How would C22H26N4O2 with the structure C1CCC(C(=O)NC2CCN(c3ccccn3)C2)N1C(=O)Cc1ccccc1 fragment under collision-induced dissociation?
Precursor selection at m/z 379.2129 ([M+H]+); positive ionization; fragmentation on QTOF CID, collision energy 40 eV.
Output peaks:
# mass	rel_int	assignment
70.066	999	C4H8N+
91.055	121	C7H7+
107.061	36	C6H7N2+
147.092	166	C9H11N2+
164.119	289	C9H14N3+
174.103	28	C10H12N3+
188.107	195	C12H14NO+
192.114	183	C10H14N3O+
261.172	153	C14H21N4O+
379.213	49	C22H27N4O2+
CCS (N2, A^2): 185.9
